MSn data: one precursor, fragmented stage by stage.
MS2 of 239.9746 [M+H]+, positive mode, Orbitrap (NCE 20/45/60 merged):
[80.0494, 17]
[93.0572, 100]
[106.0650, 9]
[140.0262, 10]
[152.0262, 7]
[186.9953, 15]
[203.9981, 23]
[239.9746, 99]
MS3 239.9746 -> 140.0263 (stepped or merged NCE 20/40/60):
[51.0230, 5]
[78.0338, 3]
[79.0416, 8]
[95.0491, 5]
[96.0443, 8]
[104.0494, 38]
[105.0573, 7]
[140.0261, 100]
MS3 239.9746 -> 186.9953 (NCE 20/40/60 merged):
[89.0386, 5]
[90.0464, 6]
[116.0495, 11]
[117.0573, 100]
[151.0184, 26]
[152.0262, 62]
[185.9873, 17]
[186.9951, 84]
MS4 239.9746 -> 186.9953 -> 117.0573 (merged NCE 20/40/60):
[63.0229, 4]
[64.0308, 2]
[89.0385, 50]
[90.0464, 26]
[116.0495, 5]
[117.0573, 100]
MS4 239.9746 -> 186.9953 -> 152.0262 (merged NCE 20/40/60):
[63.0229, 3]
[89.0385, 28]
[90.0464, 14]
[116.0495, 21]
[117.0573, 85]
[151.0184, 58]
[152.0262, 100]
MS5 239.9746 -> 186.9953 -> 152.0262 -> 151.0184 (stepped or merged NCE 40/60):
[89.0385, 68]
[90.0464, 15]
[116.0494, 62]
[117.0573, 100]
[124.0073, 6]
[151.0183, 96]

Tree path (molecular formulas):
C8H9Cl3NO+ -(CH2Cl2O)-> C7H7ClN+
C8H9Cl3NO+ -(ClH2O)-> C8H7Cl2N+ -(Cl)-> C8H7ClN+ -(H)-> C8H6ClN+
Neutral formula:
C8H8Cl3NO
What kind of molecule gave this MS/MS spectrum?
Organoheterocyclic compounds / Pyridines and derivatives
Can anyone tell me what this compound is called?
PETCM
Output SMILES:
OC(Cc1ccncc1)C(Cl)(Cl)Cl
